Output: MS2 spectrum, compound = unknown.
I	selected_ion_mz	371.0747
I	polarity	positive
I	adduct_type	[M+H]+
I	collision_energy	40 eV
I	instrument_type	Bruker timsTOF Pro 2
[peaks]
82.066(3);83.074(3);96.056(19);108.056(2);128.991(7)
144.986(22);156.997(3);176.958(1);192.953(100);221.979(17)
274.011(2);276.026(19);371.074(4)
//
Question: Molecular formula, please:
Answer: C15H16ClFN4O2S
Question: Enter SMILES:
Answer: O=S(=O)(c1ccc(Cl)cc1F)N1CCC(Nc2cccnn2)CC1
